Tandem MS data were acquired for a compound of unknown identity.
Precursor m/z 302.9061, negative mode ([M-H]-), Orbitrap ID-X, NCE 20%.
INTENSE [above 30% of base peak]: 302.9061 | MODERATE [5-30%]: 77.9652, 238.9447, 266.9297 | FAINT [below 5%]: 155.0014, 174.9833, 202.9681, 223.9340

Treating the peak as [M-H]- leaves a neutral of 302.9061 + 1.0073 = 303.9134 Da.
Got 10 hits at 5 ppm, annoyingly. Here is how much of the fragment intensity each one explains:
C12HCl2F3S +1.9 ppm, 0%
C6H3Cl2FN2O5S +3.3 ppm, 26%
C6H6Cl2N2O4S2 -4.0 ppm, 100%
C6H6Cl2N2O4S2 explains the most fragment signal, so it is taken as the formula (-4.0 ppm, 4 rings plus double bonds).
Fragments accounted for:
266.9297 C6H4ClN2O4S2-, loss of hydrogen chloride (ClH)
223.9340 C6H4Cl2NO2S-, loss of HNO2S
77.9652 NO2S-, loss of C6H5Cl2NO2S
Name: dichlorphenamide; Formula: C6H6Cl2N2O4S2; SMILES: NS(=O)(=O)c1cc(Cl)c(Cl)c(S(N)(=O)=O)c1
Can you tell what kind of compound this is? Benzenesulfonamides
